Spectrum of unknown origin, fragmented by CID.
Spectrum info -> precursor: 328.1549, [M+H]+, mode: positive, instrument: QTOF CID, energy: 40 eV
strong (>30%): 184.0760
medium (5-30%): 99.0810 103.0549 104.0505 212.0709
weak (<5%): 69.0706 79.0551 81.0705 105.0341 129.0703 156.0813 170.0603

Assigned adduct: [M+H]+. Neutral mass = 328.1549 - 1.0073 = 327.1476 Da.
Formula: C19H21NO4, +1.7 ppm, RDBE 10 (one of 39 candidates at 10 ppm).
Fragment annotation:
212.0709 C13H10NO2+, loss of C6H12O2
184.0760 C12H10NO+, loss of C7H12O3
156.0813 C11H10N+, loss of C8H12O4
99.0810 C6H11O+, loss of C13H11NO3
81.0705 C6H9+, loss of C13H13NO4
Bond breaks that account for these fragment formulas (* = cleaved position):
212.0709 *C(=O)c1nc(-c2ccccc2)oc1C1CC1
184.0760 *c1nc(-c2ccccc2)oc1C1CC1
99.0810 *C(C)C1CCOC1
Record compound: 1-(oxolan-3-yl)ethyl 5-cyclopropyl-2-phenyl-1,3-oxazole-4-carboxylate [C19H21NO4] CC(OC(=O)c1nc(-c2ccccc2)oc1C1CC1)C1CCOC1
